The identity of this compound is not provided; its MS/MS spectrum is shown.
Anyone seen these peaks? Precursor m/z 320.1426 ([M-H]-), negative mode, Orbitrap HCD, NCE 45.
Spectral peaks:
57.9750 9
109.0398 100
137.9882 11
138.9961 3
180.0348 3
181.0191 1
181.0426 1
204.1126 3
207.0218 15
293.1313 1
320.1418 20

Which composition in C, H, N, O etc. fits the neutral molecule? C16H23N3O2S
What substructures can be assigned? amide; piperidine; thiazole
Give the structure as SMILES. O=C(Nc1nc(CC(=O)N2CCCCC2CC)cs1)C1CC1
